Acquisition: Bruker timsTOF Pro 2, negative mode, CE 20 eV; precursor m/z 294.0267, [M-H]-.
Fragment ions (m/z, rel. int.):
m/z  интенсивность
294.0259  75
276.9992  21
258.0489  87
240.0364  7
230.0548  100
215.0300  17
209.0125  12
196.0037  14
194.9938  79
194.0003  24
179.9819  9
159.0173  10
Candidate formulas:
C10H9ClF3N3O2 (+1.5 ppm), C8H6ClN9O2 (+2.3 ppm), C14H6FN5S (+4.0 ppm), C13H5F4N3O (-9.8 ppm); 51 CHNOPSFCl formulas within 10 ppm
Assigned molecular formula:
C10H9ClF3N3O2
What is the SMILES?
NC(=O)C1(O)CN(c2ncc(C(F)(F)F)cc2Cl)C1
